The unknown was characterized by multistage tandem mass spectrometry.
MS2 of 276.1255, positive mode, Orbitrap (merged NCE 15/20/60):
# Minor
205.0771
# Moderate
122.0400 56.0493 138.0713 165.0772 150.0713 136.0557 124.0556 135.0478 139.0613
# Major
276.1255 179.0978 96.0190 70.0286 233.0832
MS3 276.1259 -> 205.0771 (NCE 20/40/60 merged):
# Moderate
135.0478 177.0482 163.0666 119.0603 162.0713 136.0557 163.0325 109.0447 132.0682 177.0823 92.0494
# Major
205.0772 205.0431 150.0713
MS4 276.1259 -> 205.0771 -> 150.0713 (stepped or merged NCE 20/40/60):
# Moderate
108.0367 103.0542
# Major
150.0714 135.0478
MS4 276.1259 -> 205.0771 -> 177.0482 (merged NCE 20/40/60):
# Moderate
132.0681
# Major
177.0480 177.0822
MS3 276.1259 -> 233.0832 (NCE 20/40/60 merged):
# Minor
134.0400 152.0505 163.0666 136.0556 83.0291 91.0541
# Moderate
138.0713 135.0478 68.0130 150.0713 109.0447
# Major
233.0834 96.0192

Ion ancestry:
C13H15FN5O+ -(C2H5N3)-> C11H10FN2O+ -(C2HNO)-> C9H9FN+
C13H15FN5O+ -(C2H5N)-> C11H10FN4O+
Adduct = [M+H]+
Formula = C13H14FN5O
Smiles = c1cc(N2CCN(C(=O)c3cn[nH]n3)CC2)ccc1F
